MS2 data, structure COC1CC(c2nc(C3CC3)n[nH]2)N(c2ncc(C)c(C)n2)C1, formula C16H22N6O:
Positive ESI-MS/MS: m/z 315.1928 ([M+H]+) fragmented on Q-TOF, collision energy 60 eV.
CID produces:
78.0345:48[C5H4N+] 80.0500:54[C5H6N+] 93.0459:129[C5H5N2+] 107.0610:107[C6H7N2+] 120.0566:26[C6H6N3+] 121.0766:22[C7H9N2+] 124.0877:39[C6H10N3+] 133.0738:52 136.0880:92[C7H10N3+] 147.0926:52[C9H11N2+] 148.0877:999[C8H10N3+] 160.0879:45[C9H10N3+] 174.1036:627[C10H12N3+] 180.1137:30[C9H14N3O+]
Ion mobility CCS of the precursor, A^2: 175.8
